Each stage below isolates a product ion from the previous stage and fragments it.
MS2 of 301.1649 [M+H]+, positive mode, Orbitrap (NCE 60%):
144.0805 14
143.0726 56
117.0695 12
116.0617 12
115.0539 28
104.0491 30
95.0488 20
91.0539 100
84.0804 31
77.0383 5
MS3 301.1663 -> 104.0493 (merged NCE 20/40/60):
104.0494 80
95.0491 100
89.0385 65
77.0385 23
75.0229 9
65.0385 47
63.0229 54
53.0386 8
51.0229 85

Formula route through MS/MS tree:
C16H21N4O2+ -(C9H15N3O2)-> C7H6N+
Formula:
C16H20N4O2
Annotation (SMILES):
O=C(O)C1CCCCN1Cc1cn(Cc2ccccc2)nn1
